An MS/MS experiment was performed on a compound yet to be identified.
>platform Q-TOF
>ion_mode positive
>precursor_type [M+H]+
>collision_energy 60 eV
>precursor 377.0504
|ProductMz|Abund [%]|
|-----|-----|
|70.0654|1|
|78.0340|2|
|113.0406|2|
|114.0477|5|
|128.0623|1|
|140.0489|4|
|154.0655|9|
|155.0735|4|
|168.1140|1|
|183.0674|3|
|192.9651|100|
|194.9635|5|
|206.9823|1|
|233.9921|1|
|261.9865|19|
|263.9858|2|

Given [M+H]+, one obtains M = 377.0504 - 1.0073 = 376.0431 Da.
Elemental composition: C17H17BrN2O3, +2.3 ppm, RDBE 10.
Main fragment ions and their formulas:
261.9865 C12H9BrNO+, loss of C5H9NO2
183.0674 C12H9NO+, loss of C5H9BrNO2
155.0735 C11H9N+, loss of C6H9BrNO3
154.0655 C11H8N+, loss of C6H10BrNO3
Assign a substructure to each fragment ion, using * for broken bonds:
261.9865 *C(=O)c1ccc(-c2ccc(Br)cc2)n1C
183.0674 *C(=O)c1ccc(-c2ccc(*)cc2)n1C
155.0735 *c1ccc(-c2ccc(*)n2C)cc1
154.0655 *c1ccc(-c2ccc(*)n2C)cc1
Structure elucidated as Cn1c(C(=O)N2CCC(C(=O)O)C2)ccc1-c1ccc(Br)cc1; its formula is C17H17BrN2O3.
